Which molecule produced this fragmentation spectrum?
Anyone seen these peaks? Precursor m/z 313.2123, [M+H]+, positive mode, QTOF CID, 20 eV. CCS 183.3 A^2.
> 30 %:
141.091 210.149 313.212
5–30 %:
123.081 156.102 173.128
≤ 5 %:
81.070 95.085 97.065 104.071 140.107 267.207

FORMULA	C16H28N2O4
SMILES	CCN(CC(=O)O)C1CC(NC(=O)CCC2CCCCO2)C1
